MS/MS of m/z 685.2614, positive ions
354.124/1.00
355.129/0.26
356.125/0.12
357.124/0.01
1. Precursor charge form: [2M+Na]+
2. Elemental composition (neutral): C17H21N3O2S
3. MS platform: Bruker timsTOF Pro 2
4. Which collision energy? 20/40/60 eV combined
5. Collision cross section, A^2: 277.3
